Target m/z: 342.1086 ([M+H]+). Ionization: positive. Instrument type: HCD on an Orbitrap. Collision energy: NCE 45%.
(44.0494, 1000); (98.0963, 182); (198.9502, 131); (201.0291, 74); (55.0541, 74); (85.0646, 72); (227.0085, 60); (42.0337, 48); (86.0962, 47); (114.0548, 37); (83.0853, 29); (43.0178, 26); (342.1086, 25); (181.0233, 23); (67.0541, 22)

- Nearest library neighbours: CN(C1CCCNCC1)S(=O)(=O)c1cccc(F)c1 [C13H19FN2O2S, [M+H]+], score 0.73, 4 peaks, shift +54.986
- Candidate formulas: C23H13F2N (-0.8 ppm), C15H17F2N3O2S (+1.1 ppm), C10H15N9O3S (-1.6 ppm), C12H21ClF5NS (+2.9 ppm); 40 CHNOPSFCl formulas within 5 ppm
- Based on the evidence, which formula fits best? C15H17F2N3O2S
- Precursor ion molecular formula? C15H18F2N3O2S+
- Key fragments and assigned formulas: 201.0291 C8H7F2N2S+; 98.0963 C6H12N+; 44.0494 C2H6N+
- What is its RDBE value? 8
- Does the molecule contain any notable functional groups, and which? urea, benzene ring, thiazole
- Translate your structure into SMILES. CN(CC1(C)COC1)C(=O)Nc1cccc2nc(C(F)F)sc12
- State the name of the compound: 1-[2-(difluoromethyl)-1,3-benzothiazol-7-yl]-3-methyl-3-[(3-methyloxetan-3-yl)methyl]urea
